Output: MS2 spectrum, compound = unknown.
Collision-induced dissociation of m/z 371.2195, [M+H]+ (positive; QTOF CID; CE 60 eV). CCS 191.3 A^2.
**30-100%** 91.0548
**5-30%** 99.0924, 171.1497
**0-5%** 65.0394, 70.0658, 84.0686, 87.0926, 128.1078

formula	C19H26N6O2
smiles	O=C(Nc1cn(Cc2ccccc2)nn1)N1CCN(CC2CCOC2)CC1
